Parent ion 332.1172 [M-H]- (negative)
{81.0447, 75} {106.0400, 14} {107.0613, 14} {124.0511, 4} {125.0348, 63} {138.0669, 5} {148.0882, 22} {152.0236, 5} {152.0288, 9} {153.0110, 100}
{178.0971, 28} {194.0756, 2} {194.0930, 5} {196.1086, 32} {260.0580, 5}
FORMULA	C17H20ClN3O2
FRAGMENTS	196.1086 C9H14N3O2-; 178.0971 C9H12N3O-; 153.0110 C8H6ClO-; 148.0882 C8H10N3-; 81.0447 C4H5N2-
SMILES	C1OC(c2cccc(Cl)c2)CN(C(=O)c2nc[nH]c2C)C1(C)C
NAME	2-(3-chlorophenyl)-5,5-dimethyl-4-(5-methyl-1H-imidazole-4-carbonyl)morpholine
INSTRUMENT	Bruker timsTOF Pro 2
COLLISION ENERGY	40 eV
CCS	203.5
